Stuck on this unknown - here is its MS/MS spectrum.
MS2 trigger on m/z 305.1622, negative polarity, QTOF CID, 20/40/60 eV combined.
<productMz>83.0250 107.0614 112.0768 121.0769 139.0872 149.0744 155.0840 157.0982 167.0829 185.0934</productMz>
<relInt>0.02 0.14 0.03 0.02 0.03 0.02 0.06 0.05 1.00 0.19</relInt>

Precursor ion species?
[M-H]-
So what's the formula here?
C15H22N4O3
Assigned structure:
Cc1nccnc1CCNC(=O)CN1CCCCC(O)C1=O
